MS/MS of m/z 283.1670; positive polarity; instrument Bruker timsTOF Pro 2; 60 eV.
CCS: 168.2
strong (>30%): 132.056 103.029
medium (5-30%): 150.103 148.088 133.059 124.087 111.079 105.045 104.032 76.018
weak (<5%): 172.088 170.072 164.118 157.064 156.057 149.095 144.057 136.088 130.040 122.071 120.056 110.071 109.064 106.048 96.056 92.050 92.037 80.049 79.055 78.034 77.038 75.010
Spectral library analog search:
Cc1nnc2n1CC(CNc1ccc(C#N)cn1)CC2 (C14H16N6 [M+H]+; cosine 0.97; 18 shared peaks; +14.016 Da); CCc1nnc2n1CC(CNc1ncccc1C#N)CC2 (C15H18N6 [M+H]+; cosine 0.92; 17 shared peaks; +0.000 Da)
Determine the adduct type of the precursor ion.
[M+H]+
Monoisotopic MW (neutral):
282.1593
Formula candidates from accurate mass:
C17H21F3 (+0.7 ppm), C15H18N6 (+1.5 ppm), C11H24ClFN4O (-9.0 ppm); 19 CHNOPSFCl formulas within 10 ppm
Elemental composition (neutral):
C15H18N6
Which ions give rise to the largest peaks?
150.103 C8H12N3+; 132.056 C7H6N3+; 105.045 C6H5N2+; 103.029 C6H3N2+; 76.018 C5H2N+
What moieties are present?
nitrile; pyridine
Suggested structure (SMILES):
CCc1nnc2n1CC(CNc1ccc(C#N)cn1)CC2
Library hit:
6-[({3-ethyl-5H,6H,7H,8H-[1,2,4]triazolo[4,3-a]pyridin-6-yl}methyl)amino]pyridine-3-carbonitrile
